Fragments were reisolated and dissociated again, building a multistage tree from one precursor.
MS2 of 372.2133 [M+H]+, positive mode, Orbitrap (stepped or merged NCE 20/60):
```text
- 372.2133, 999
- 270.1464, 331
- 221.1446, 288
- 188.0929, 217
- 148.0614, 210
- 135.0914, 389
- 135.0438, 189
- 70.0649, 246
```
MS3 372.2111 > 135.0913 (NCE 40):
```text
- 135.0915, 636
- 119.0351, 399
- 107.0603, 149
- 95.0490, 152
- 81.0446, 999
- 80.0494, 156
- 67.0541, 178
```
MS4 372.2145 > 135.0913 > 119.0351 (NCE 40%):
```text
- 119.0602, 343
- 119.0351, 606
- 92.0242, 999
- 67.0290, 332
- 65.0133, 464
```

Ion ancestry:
C18H26N7O2+ -(C10H15N5O2)-> C8H11N2+
Elemental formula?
C18H25N7O2
Enter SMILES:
CC(CO)(CO)Cn1cnc2c(N3CCCC(c4ccn[nH]4)C3)ncnc21
